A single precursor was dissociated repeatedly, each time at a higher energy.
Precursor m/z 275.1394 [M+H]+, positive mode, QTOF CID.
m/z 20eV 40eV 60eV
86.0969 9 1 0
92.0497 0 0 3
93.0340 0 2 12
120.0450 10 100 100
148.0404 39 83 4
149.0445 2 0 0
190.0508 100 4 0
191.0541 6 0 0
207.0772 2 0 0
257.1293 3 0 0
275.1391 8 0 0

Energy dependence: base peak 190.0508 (C10H8NO3+) at low CE -> 120.0450 (C7H6NO+) at high CE.
Identify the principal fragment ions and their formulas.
190.0508 C10H8NO3+, 148.0404 C8H6NO2+, 120.0450 C7H6NO+, 93.0340 C6H5O+
Which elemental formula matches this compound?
C15H18N2O3
Putative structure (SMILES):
CC1(CNC(=O)CC2Oc3ccccc3NC2=O)CC1
